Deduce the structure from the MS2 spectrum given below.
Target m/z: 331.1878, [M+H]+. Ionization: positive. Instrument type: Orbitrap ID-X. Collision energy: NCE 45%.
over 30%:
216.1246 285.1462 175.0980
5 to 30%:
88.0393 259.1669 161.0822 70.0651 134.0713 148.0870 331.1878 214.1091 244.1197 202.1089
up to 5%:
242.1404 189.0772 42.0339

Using [M+H]+, the arithmetic 331.1878 - 1.0073 gives 330.1805 Da for M.
How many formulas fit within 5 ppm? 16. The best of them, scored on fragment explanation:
C16H22N6O2 +0.3 ppm, 100%
C11H23ClN10 +2.9 ppm, 35%
C13H23FN6O3 -3.2 ppm, 38%
C14H27N4O3P -4.7 ppm, 38%
Since C16H22N6O2 explains more fragment intensity than any rival, it was chosen (+0.3 ppm, RDBE 9).
Peak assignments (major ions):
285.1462 C14H17N6O+, loss of ethanol (C2H6O)
259.1669 C13H19N6+, loss of C3H4O2
216.1246 C11H14N5+, loss of C5H9NO2
175.0980 C9H11N4+, loss of C7H12N2O2
88.0393 C3H6NO2+, loss of C13H17N5
Structural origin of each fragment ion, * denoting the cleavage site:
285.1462 *C(=O)N1CCN(c2nccnc2-n2nc(C)cc2C)CC1
259.1669 *N1CCN(c2nccnc2-n2nc(C)cc2C)CC1
175.0980 *c1nccnc1-n1nc(C)cc1C
88.0393 *N(*)C(=O)OCC
Verdict: CCOC(=O)N1CCN(c2nccnc2-n2nc(C)cc2C)CC1 (formula C16H22N6O2).
